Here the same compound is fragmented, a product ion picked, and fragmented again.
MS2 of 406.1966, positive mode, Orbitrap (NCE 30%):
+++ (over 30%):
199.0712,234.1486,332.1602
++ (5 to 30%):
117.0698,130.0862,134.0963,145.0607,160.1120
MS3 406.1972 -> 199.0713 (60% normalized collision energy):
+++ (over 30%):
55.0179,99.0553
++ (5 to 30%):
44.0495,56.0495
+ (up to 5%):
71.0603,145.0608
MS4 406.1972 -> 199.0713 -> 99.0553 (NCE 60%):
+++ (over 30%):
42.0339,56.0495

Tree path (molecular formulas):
C20H28N3O6+ -(C12H17NO2)-> C8H11N2O4+ -(C4H4O3)-> C4H7N2O+
Adduct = [M+H]+
Formula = C20H27N3O6
Smiles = CCOC(=O)C(CCc1ccccc1)NC(C)C(=O)N1C(=O)N(C)CC1C(=O)O
Name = imidapril
